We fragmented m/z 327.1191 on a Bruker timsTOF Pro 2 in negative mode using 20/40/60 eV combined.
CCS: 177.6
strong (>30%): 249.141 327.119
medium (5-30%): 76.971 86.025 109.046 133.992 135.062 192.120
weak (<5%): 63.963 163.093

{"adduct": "[M-H]-", "neutral_mass": "328.1257", "precursor_ion": "C15H20FN2O3S-", "fragments": "192.120 C12H15FN-, 135.062 C9H8F-, 133.992 C3H4NO3S-, 109.046 C7H6F-, 76.971 CHO2S-", "formula": "C15H21FN2O3S", "rdbe": "6", "groups": "amide, sulfonamide, benzene ring, piperidine, aryl fluoride", "smiles": "CNS(=O)(=O)CC(=O)N1CCC(Cc2ccc(F)cc2)CC1"}
